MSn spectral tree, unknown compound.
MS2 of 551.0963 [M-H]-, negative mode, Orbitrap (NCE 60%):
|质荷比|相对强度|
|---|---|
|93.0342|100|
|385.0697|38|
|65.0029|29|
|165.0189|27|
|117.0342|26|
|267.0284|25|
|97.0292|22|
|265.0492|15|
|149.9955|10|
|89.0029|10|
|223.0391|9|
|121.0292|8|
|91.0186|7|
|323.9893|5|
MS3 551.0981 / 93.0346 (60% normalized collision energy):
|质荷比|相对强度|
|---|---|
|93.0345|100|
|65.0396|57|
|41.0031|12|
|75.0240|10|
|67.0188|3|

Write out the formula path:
C31H19O10-, minus C25H14O9 gives C6H5O-
Which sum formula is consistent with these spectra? C31H20O10. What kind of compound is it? Phenylpropanoids and polyketides > Flavonoids > Biflavonoids and polyflavonoids. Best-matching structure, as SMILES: c1cc(-c2oc3cc(OC)cc(O)c3c(=O)c2-c2c(O)cc(O)c3c(=O)cc(-c4ccc(O)cc4)oc23)ccc1O. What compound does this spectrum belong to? 3-[5,7-dihydroxy-2-(4-hydroxyphenyl)-4-oxochromen-8-yl]-5-hydroxy-2-(4-hydroxyphenyl)-7-methoxychromen-4-one.
